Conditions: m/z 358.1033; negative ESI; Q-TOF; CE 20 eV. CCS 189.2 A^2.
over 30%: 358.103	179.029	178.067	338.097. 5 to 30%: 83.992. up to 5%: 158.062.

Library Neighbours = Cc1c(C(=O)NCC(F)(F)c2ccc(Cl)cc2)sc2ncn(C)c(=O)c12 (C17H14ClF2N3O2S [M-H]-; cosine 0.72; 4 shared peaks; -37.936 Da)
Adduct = [M-H]-
Candidate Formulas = C18H18FN3O2S (+0.6 ppm), C21H17N3OS (+3.7 ppm), C18H21N3OS2 (-5.6 ppm), C18H13N7O2 (-7.0 ppm), C12H17N5O8 (+8.0 ppm); 90 CHNOPSFCl formulas within 10 ppm
Formula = C18H18FN3O2S
Fragments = 338.097 C18H16N3O2S-; 179.029 C8H7N2OS-; 178.067 C10H9FNO-; 83.992 C3H2NS-
Neutral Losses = FH (hydrogen fluoride) to 338.097
Groups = amide, lactam, benzene ring, thiazole, aryl fluoride
Smiles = O=C(NC(c1nccs1)C1CC1)c1cc(N2CCCC2=O)ccc1F
